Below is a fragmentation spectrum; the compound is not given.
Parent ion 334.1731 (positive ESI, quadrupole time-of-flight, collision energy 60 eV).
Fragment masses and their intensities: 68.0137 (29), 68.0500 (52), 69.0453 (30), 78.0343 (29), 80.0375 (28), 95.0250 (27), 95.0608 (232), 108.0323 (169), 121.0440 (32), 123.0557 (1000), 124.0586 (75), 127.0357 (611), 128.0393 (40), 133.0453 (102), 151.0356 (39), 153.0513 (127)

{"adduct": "[M+H]+", "formula": "C18H21F2N3O", "rdbe": "9", "smiles": "CCc1[nH]ncc1C(=O)N1CCC(Cc2cc(F)cc(F)c2)CC1"}
